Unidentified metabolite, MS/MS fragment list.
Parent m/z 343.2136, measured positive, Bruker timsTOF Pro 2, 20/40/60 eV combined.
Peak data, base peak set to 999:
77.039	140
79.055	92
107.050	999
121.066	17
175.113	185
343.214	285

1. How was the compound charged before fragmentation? [M+H]+
2. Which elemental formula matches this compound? C19H26N4O2
3. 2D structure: OC1(Cn2ccnn2)CCN(Cc2ccccc2OC2CCCC2)C1
